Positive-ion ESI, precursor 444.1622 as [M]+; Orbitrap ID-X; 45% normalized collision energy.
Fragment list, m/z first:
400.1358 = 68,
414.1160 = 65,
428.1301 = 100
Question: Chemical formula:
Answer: C27H23FNO4+
Question: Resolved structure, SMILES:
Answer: COc1ccc2c(Cc3ccccc3F)c3[n+](cc2c1OC)CCc1cc2c(cc1-3)OCO2
